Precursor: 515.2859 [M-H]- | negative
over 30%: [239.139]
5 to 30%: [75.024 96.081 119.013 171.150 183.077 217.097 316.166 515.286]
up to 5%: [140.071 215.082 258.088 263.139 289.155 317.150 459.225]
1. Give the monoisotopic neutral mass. 516.2948
2. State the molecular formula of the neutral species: C27H40N4O6
3. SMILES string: CCCCN1C(=O)C(=CC=CC2C(=O)N(CCCC)C(=O)N(CCCC)C2=O)C(=O)N(CCCC)C1=O
4. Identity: DiBAC4(3)
5. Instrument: Orbitrap ID-X
6. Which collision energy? 60% (normalized)
